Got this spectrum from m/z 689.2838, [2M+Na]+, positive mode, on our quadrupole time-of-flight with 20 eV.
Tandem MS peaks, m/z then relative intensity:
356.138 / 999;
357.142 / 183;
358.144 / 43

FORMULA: C17H20FN3O3
RDBE: 9
